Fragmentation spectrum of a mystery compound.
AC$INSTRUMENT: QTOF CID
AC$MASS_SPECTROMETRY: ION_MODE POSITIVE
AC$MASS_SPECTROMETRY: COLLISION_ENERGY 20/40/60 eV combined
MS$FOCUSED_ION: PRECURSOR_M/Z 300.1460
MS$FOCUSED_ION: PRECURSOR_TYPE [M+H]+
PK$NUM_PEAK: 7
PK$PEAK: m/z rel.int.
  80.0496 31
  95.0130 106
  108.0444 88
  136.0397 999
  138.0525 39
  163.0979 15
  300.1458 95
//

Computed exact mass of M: 299.1382. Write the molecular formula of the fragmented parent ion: C15H18N5O2+. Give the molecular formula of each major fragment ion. 136.0397 C7H6NO2+; 108.0444 C6H6NO+; 80.0496 C5H6N+. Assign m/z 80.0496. C5H6N+. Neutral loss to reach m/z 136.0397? C8H12N4. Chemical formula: C15H17N5O2. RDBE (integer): 10. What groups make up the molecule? amide; aniline nitrogen; pyridine; piperazine; pyrimidine. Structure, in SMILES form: Cn1cc(C(=O)N2CCN(c3ncccn3)CC2)ccc1=O. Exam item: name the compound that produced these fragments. 1-methyl-5-[4-(pyrimidin-2-yl)piperazine-1-carbonyl]-1,2-dihydropyridin-2-one.
